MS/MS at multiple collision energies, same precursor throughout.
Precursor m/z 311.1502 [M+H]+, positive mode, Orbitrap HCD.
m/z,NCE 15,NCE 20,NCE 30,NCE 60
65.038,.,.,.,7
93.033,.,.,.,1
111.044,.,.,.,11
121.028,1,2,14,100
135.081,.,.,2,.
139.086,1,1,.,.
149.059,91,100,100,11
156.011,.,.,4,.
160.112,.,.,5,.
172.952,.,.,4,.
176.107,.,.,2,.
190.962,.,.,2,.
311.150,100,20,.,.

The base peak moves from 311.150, C17H19N4O2+, at the lowest energy to 121.028, C7H5O2+, at the highest.
{"fragments": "149.059 C9H9O2+, 121.028 C7H5O2+", "formula": "C17H18N4O2", "smiles": "c1cc(OCC)ccc1C(=O)Nc1nc2cccnc2n1CC"}
